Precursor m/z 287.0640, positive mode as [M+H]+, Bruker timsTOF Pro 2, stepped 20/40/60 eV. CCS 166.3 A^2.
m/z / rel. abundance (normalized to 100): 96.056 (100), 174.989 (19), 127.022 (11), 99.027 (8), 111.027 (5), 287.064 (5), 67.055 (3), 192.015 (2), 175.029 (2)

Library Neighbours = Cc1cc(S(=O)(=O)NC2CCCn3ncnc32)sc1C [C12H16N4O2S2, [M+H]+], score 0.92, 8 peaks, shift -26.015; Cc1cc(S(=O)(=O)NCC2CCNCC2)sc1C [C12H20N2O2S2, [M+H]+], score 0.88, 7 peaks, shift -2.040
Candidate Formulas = C10H14N4O2S2 (+3.2 ppm), C7H12F2N4O4S (+7.0 ppm), C14H10N2O5 (-7.9 ppm), C18H7FN2O (+8.7 ppm); 47 CHNOPSFCl formulas within 10 ppm
Formula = C10H14N4O2S2
Fragments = 174.989 C6H7O2S2+, 111.027 C6H7S+, 99.027 C5H7S+, 96.056 C4H6N3+
Smiles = Cc1cc(S(=O)(=O)NC(C)c2nc[nH]n2)sc1C
